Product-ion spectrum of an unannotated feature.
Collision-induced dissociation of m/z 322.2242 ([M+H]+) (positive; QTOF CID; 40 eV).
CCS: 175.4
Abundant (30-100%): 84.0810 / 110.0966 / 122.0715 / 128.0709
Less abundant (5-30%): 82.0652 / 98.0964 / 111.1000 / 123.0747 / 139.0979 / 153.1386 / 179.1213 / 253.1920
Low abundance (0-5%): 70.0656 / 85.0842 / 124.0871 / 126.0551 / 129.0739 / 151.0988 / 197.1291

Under [M+H]+, neutral M equals 322.2242 - 1.0073 = 321.2169 Da.
The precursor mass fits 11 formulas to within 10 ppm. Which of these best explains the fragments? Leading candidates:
C16H27N5O2 +1.4 ppm, 94%
C13H28FN5O3 -2.2 ppm, 63%
C14H32N3O3P -3.8 ppm, 65%
C13H31N5O2S -9.1 ppm, 63%
C16H32FNO2S +9.8 ppm, 60%
Top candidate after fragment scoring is C16H27N5O2 at +1.4 ppm with RDBE 6.
Peak-by-peak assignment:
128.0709 C6H10NO2+, loss of C10H18N4
122.0715 C6H8N3+, loss of C10H20N2O2
110.0966 C7H12N+, loss of C9H16N4O2
98.0964 C6H12N+, loss of C10H16N4O2
84.0810 C5H10N+, loss of C11H18N4O2; tetrahydropyridinium (piperidine type)
This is 2-methylpropyl 4-({5H,6H,7H,8H-[1,2,4]triazolo[1,5-a]pyridin-8-yl}amino)piperidine-1-carboxylate (C16H27N5O2): CC(C)COC(=O)N1CCC(NC2CCCn3ncnc32)CC1
